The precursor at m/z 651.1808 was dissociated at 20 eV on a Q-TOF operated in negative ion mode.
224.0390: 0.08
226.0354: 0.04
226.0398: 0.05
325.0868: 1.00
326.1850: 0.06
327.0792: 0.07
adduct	[2M-H]-
formula	C14H16ClFN4O2
